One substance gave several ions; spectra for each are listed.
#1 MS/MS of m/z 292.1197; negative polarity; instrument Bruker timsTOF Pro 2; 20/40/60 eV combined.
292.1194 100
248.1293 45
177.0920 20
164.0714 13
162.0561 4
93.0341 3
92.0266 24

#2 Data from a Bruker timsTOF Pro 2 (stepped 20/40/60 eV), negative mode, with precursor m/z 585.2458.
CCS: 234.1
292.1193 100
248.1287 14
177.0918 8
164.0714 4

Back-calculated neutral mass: 293.1270 from 292.1197 as [M-H]-; 293.1265 from 585.2458 as [2M-H]-.
1. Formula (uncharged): C15H19NO5
2. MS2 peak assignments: from the [M-H]- precursor, 248.1293 C14H18NO3-, 177.0920 C11H13O2-, 164.0714 C9H10NO2-, 162.0561 C9H8NO2-, 92.0266 C6H4O-
3. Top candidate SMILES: CC(NC(=O)c1cccc(OCC2CCCO2)c1)C(=O)O
